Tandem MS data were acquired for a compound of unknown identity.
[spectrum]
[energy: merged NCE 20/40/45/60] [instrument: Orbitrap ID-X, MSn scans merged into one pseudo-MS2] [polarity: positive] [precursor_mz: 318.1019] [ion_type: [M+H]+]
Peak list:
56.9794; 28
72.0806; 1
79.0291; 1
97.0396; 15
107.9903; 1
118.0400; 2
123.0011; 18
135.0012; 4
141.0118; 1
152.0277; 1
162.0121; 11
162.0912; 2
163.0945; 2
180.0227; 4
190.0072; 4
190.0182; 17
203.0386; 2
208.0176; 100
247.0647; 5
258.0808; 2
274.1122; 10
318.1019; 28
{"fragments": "274.1122 C13H16N5S+, 247.0647 C11H11N4OS+, 208.0176 C8H6N3O2S+, 190.0072 C8H4N3OS+, 180.0227 C7H6N3OS+, 162.0121 C7H4N3S+, 123.0011 C5H3N2S+, 97.0396 C4H5N2O+", "formula": "C14H15N5O2S", "rdbe": "10", "smiles": "CC1CN(C(=O)c2csc(-c3ncccn3)n2)CC(=O)N1C"}
